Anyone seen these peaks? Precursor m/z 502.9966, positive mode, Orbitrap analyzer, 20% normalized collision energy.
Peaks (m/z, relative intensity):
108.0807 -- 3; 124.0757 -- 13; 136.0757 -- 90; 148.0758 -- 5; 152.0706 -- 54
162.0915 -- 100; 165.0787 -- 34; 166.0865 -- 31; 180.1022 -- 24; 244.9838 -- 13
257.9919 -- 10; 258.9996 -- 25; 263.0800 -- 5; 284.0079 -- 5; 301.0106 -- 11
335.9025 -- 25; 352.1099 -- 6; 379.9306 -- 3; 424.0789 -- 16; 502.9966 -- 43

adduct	[M+H]+
formula	C22H20Br2N2O2
groups	alcohol; methoxy; aniline nitrogen; benzene ring; indole; aryl bromide
name	P7C3-OMe
smiles	COc1cccc(NCC(O)Cn2c3ccc(Br)cc3c3cc(Br)ccc32)c1
